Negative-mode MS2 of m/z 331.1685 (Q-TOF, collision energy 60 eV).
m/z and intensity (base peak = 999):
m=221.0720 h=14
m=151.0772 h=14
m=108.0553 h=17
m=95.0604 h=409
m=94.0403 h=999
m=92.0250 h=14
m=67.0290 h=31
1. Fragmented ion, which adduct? [M-H]-
2. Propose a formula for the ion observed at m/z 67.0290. C3H3N2-
3. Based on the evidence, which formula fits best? C16H21FN6O
4. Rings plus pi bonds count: 9
5. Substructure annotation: amide, pyrrolidine, pyrazole, pyrimidine
6. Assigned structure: CCc1cc(C(=O)N(C)CC2CC(F)CN2c2ccncn2)[nH]n1
